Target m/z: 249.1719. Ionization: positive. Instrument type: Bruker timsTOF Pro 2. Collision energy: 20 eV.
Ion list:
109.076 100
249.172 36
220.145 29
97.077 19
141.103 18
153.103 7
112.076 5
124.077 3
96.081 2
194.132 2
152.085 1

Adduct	[M+H]+
Formula	C13H20N4O
Groups	amide, secondary amine, piperidine, pyrazole
Smiles	Cc1n[nH]c(C)c1CNC(=O)C1C2CCNCC21
